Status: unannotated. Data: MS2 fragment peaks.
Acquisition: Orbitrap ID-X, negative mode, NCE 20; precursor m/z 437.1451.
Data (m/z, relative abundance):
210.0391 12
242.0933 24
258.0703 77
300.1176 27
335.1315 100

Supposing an [M-H]- ion, M works out to 437.1451 + 1.0073 = 438.1524 Da.
Mass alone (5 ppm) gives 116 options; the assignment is C23H23FN4O2S, error -0.5 ppm, RDBE 14.
Main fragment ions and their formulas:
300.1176 C16H18N3OS-, loss of C7H4FNO
258.0703 C13H12N3OS-, loss of C10H10FNO
210.0391 C10H9FNOS-, loss of C13H13N3O
Annotation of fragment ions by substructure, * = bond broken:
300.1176 *C(CC)SC1=Nc2ccccc2C2=NC(C(C)C)C(=O)N12
258.0703 *SC1=Nc2ccccc2C2=NC(C(C)C)C(=O)N12
210.0391 *SC(CC)C(=O)Nc1ccc(F)cc1
Annotation: CCC(SC1=Nc2ccccc2C2=NC(C(C)C)C(=O)N12)C(=O)Nc1ccc(F)cc1, C23H23FN4O2S
